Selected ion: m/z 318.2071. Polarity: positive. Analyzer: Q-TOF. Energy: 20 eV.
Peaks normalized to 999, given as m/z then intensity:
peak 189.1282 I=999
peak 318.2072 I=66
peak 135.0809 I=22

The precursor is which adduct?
[M+H]+
Mass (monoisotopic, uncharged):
317.1991
Precursor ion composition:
C19H28NO3+
Assigned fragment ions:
189.1282 C13H17O+
Identify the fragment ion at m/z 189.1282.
C13H17O+
Q: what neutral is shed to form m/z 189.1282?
C6H11NO2
Formula:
C19H27NO3
What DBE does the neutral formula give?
7
What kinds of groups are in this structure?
amide; methoxy; benzene ring
Identify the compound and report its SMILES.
COc1cc(C2(C(=O)NC3CCOCC3)CCCC2)ccc1C
